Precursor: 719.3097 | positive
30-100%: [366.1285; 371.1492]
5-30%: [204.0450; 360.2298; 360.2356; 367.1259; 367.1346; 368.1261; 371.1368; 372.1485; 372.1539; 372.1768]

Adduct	[2M+Na]+
Formula	C20H20N4O2
Groups	amide, benzene ring, morpholine
Smiles	Cc1nnc(-c2ccc(C(=O)N3CCOCC3c3ccccc3)cc2)[nH]1
Instrument	Bruker timsTOF Pro 2
Collision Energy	stepped 20/40/60 eV
